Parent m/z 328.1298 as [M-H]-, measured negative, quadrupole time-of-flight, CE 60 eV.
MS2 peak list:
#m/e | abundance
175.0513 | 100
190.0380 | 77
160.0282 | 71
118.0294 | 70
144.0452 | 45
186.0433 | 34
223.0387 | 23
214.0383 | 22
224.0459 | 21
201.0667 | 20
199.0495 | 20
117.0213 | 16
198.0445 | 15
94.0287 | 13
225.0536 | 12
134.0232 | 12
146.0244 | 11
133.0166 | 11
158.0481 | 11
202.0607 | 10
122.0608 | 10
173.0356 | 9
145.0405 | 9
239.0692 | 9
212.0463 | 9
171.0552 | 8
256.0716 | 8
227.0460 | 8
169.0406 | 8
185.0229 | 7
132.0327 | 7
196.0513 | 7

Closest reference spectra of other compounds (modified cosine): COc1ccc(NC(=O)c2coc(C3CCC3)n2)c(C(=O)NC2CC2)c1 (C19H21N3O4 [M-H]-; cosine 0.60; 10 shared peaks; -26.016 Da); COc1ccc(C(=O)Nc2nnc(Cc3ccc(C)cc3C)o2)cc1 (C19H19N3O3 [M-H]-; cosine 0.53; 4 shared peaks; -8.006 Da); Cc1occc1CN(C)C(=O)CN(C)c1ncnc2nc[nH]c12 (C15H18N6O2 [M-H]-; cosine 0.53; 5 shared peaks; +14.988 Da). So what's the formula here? C17H19N3O4. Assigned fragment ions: 190.0380 C9H6N2O3-, 186.0433 C10H6N2O2-, 175.0513 C9H7N2O2-, 144.0452 C9H6NO-, 118.0294 C7H4NO-. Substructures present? amide, methoxy, benzene ring. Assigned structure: C1CCC1c1nc(C(=O)Nc2ccc(OC)cc2C(=O)NC)co1.
